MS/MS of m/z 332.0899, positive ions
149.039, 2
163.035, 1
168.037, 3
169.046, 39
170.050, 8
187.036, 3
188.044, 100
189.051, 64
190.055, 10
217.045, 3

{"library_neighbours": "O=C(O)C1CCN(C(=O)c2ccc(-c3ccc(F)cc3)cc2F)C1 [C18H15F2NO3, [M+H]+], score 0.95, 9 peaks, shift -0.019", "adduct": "[M+H-NH3]+", "formula": "C18H15F3N2O2", "fragments": "189.051 C12H7F2+, 188.044 C12H6F2+", "smiles": "NC(=O)C1CC(F)CN1C(=O)c1cccc(-c2c(F)cccc2F)c1", "instrument": "Bruker timsTOF Pro 2", "collision_energy": "60 eV", "ccs": "171.7"}
